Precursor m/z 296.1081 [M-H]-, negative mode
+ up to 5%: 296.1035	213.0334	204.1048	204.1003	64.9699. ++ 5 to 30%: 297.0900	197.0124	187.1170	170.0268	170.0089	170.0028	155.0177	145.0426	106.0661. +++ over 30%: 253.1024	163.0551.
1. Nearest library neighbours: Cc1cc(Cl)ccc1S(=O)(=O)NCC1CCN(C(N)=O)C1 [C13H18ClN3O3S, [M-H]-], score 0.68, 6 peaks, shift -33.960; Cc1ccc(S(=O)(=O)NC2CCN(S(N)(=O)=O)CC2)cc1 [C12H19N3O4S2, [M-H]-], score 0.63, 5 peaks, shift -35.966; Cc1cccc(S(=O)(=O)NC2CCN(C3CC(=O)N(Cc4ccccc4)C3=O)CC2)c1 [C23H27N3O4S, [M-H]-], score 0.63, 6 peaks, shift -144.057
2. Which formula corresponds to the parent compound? C13H19N3O3S
3. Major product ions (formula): 253.1024 C12H17N2O2S-, 170.0268 C7H8NO2S-, 106.0661 C7H8N-
4. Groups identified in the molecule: amide; secondary amine; sulfonamide; benzene ring; piperidine
5. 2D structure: c1(S(=O)(=O)NC2CCCNC2)ccc(C)c(C(N)=O)c1
6. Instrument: Bruker timsTOF Pro 2
7. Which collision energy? 40 eV
8. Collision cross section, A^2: 173.1
